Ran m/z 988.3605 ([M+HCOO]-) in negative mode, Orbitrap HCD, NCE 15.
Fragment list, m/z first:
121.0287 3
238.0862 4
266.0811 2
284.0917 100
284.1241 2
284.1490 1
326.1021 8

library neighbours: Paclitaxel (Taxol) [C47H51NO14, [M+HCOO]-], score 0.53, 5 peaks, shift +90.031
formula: C50H57NO17
groups: ester; amide; ketone; alcohol; glycoside; benzene ring
smiles: CC1(C)C2=C(C)C(OC(=O)C(O)C(NC(=O)c3ccccc3)c3ccccc3)CC1(O)C(OC(=O)c1ccccc1)C1C3(OC(C)=O)COC3CC(OC3OCC(O)C(O)C3O)C1(C)C(=O)C2O
name: 10-Deacetyl-7-xylosyl Paclitaxel
